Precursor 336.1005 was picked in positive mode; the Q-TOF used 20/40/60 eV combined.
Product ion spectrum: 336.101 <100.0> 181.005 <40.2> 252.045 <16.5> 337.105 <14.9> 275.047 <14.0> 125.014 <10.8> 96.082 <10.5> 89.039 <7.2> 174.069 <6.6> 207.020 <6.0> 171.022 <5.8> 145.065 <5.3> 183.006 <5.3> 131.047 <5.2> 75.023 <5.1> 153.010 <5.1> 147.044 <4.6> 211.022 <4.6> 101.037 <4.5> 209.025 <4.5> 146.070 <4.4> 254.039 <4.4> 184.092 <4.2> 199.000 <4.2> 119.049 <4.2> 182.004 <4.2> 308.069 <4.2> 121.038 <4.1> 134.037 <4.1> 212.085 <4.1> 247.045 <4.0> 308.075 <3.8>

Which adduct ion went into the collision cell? [M+H]+. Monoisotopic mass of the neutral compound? 335.0924. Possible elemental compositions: C17H18ClNO4 (+2.4 ppm), C7H17Cl2F2N9 (-5.9 ppm), C13H22NO5PS (-7.2 ppm), C10H23ClFN3O2S2 (+8.4 ppm); 77 CHNOPSFCl formulas within 10 ppm. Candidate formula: C17H18ClNO4. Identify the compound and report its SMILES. C12(CC1)COCCN(Cc1cc(=O)oc3cc(O)c(Cl)cc13)C2.
